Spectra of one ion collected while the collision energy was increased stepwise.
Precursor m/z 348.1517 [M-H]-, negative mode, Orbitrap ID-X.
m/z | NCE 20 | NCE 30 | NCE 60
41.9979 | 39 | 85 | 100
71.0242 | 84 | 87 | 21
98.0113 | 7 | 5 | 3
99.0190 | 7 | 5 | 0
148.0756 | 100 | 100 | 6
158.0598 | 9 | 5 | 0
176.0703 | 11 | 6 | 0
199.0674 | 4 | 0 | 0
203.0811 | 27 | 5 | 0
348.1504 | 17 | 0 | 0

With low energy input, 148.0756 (C9H10NO-) is the prominent product ion; with high energy input, 41.9979 (CNO-) is.
FRAGMENTS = 203.0811 C11H11N2O2-; 148.0756 C9H10NO-; 71.0242 C2H3N2O-; 41.9979 CNO-
FORMULA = C18H21F2N3O2
SMILES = O=C(CCc1ccccc1)NCc1nc(C2CCC(F)(F)CC2)no1
